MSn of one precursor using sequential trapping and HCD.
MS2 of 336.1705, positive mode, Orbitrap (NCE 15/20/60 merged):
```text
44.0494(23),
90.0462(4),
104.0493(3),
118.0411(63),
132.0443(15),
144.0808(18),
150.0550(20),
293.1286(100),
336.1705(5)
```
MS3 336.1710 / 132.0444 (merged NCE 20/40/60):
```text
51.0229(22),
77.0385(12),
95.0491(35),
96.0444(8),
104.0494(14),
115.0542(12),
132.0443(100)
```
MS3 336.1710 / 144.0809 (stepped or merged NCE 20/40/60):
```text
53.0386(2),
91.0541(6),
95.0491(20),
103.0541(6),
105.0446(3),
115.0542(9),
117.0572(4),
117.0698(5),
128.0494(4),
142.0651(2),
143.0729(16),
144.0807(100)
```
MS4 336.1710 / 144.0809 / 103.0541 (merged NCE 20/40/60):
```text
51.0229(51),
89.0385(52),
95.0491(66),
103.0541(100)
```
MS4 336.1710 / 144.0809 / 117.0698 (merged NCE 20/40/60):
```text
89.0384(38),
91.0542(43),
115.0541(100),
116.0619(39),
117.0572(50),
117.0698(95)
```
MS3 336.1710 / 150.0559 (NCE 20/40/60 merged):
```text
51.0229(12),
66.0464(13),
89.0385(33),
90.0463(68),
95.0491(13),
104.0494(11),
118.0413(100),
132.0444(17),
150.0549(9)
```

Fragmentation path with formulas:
C20H22N3O2+, minus C12H16N2O gives C8H6NO+
C20H22N3O2+, minus C10H12N2O2 gives C10H10N+, minus C2H3N gives C8H7+
C20H22N3O2+, minus C10H12N2O2 gives C10H10N+, minus CHN gives C9H9+
C20H22N3O2+, minus C12H14N2 gives C8H8NO2+
{"adduct": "[M+H]+", "formula": "C20H21N3O2", "smiles": "C(=O)(NO)c1ccc(Cn2c3c(c4ccccc42)CN(C)CC3)cc1", "name": "Tubastatin A"}
